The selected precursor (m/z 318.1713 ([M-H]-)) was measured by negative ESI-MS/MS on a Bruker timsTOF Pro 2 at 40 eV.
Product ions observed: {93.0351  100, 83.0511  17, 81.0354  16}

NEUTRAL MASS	319.1784
PRECURSOR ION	C18H24NO4-
FRAGMENTS	93.0351 C6H5O-; 83.0511 C5H7O-; 81.0354 C5H5O-
FORMULA	C18H25NO4
RDBE	7
GROUPS	carboxylic acid; amide; benzene ring; piperidine
NAME	6-oxo-6-[3-(phenoxymethyl)piperidin-1-yl]hexanoic acid
SMILES	O=C(O)CCCCC(=O)N1CCCC(COc2ccccc2)C1
